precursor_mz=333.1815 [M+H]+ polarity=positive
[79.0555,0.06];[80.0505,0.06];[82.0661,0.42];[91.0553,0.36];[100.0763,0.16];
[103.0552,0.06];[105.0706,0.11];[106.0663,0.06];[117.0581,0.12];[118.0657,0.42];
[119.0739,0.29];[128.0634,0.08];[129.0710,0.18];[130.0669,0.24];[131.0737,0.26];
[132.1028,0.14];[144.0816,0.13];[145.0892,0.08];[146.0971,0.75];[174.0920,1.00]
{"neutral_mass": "332.1736", "candidate_formulas": "C18H30ClFS (+0.4 ppm), C11H21F5N6 (-1.7 ppm), C18H24N2O4 (+1.9 ppm), C19H20N6 (-2.2 ppm), C13H24F4N2O3 (+5.8 ppm); 35 CHNOPSFCl formulas within 10 ppm", "formula": "C18H24N2O4", "precursor_ion": "C18H25N2O4+", "fragments": "174.0920 C11H12NO+, 146.0971 C10H12N+, 118.0657 C8H8N+, 91.0553 C7H7+, 82.0661 C5H8N+", "diagnostic_ions": "91.0553 = benzyl/tropylium", "smiles": "COC1CC(CO)N(C(=O)Cc2cccc(N3CCCC3=O)c2)C1", "name": "1-(3-{2-[(2S,4R)-2-(hydroxymethyl)-4-methoxypyrrolidin-1-yl]-2-oxoethyl}phenyl)pyrrolidin-2-one", "instrument": "Bruker timsTOF Pro 2", "collision_energy": "60 eV", "ccs": "175.3"}
